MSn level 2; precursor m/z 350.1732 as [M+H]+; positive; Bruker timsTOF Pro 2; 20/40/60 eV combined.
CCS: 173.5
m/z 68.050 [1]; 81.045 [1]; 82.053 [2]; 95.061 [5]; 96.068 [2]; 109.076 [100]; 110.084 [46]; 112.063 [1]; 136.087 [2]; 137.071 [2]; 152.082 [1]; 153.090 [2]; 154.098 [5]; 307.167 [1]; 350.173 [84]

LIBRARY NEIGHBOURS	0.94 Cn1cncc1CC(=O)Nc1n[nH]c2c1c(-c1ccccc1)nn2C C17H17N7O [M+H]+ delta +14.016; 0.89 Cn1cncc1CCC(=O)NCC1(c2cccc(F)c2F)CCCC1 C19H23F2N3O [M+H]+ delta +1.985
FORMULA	C18H19N7O
FRAGMENTS	154.098 C7H12N3O+, 110.084 C6H10N2+, 109.076 C6H9N2+
GROUPS	amide; benzene ring; imidazole; pyrazole
SMILES	Cn1cncc1CCC(=O)Nc1n[nH]c2c1c(-c1ccccc1)nn2C
